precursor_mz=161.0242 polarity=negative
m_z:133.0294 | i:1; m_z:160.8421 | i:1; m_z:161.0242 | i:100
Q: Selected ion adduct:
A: [M-H]-
Q: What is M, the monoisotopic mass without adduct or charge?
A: 162.0317
Q: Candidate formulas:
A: C7H8F2S (0.0 ppm), C9H6O3 (-1.3 ppm), C4H7ClN4O (+3.9 ppm)
Q: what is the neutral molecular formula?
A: C9H6O3
Q: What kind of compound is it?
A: 1-benzopyrans
Q: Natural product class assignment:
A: Polyketides > Chromanes
Q: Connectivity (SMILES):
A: O=c1ccoc2cc(O)ccc12
Q: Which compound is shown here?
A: 7-Hydroxy-4-benzopyrone
Q: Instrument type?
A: Orbitrap ID-X
Q: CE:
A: NCE 20%
